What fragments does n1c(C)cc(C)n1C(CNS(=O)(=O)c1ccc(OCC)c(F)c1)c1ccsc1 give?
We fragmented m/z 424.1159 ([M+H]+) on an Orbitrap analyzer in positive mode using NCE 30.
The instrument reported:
97.0757 = 99
124.0213 = 7
125.0290 = 100
167.0614 = 4
174.9858 = 4
187.0221 = 4
203.0170 = 86
328.0466 = 16
